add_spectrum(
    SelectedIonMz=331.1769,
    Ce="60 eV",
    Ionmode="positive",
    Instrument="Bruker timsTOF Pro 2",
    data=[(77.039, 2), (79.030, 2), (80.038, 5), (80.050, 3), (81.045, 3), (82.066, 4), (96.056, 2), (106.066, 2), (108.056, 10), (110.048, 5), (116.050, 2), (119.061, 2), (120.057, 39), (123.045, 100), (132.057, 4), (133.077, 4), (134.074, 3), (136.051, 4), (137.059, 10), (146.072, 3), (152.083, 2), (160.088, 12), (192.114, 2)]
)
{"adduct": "[M+H]+", "formula": "C17H22N4O3", "groups": "amide; methoxy; pyrrolidine; furan; pyrimidine", "smiles": "C1C(OC)CN(c2ccncn2)C1CNC(=O)c1oc(C)cc1C"}
